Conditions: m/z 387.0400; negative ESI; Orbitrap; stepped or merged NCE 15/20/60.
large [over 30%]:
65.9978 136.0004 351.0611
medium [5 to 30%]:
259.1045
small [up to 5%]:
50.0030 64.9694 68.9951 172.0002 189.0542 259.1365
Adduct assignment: [M+Cl]-. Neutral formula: C13H15F3N2O4S. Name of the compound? N-(3-METHYLBUTYL)-5-[5-(TRIFLUOROMETHYL)-1,2-OXAZOL-3-YL]FURAN-2-SULFONAMIDE. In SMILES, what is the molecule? CC(C)CCNS(=O)(=O)c1ccc(-c2cc(C(F)(F)F)on2)o1.
